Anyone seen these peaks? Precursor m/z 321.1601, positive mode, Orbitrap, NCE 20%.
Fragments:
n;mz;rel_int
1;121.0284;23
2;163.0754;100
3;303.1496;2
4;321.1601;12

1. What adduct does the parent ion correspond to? [M+H]+
2. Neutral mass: 320.1525
3. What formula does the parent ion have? C20H21N2O2+
4. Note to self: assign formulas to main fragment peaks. 163.0754 C10H11O2+, 121.0284 C7H5O2+
5. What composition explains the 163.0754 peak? C10H11O2+
6. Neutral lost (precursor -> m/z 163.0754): C10H10N2
7. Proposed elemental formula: C20H20N2O2
8. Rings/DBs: 12
9. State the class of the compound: Organoheterocyclic compounds / Quinolines and derivatives
10. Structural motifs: amide; benzene ring; pyridine
11. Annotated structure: Cc1ccc2cccc(NC(=O)c3ccc(OC(C)C)cc3)c2n1
